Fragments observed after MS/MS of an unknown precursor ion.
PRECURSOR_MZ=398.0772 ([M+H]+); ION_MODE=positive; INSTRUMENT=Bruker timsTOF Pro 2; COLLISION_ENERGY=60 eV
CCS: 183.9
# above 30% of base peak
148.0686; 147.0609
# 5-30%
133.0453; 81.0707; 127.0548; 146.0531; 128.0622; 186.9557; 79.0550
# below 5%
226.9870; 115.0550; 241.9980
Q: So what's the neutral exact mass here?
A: 397.0689
Q: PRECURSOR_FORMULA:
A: C18H22BrFNO3+
Q: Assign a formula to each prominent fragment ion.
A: 148.0686 C10H9F+; 147.0609 C10H8F+; 133.0453 C9H6F+
Q: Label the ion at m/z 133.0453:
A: C9H6F+
Q: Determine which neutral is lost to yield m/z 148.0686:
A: C8H13BrNO3
Q: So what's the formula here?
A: C18H21BrFNO3
Q: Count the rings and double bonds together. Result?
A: 8
Q: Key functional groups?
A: carboxylic acid; amide; benzene ring; pyrrolidine; aryl fluoride; aryl bromide
Q: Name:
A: 4-[2-(3-bromo-5-fluorophenyl)pyrrolidine-1-carbonyl]cyclohexane-1-carboxylic acid
Q: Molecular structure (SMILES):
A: O=C(O)C1CCC(C(=O)N2CCCC2c2cc(F)cc(Br)c2)CC1
